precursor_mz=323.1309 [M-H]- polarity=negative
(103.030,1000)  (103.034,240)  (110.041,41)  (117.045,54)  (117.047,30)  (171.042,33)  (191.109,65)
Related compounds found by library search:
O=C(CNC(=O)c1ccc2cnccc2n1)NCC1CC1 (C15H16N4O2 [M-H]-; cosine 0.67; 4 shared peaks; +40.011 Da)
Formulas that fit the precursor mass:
C18H17FN4O (-1.4 ppm), C15H18F2N4O2 (-5.0 ppm), C10H24N6O2S2 (-6.3 ppm), C12H19F3N4O3 (-8.5 ppm); 44 CHNOPSFCl formulas within 10 ppm
Formula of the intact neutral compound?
C18H17FN4O
Propose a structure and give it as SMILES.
N#Cc1ccc(C(=O)NC2CCCN(c3cccc(F)c3)C2)nc1
Name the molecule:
5-cyano-N-[1-(3-fluorophenyl)piperidin-3-yl]pyridine-2-carboxamide
MS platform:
Bruker timsTOF Pro 2
CE:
40 eV
Collision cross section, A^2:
182.2
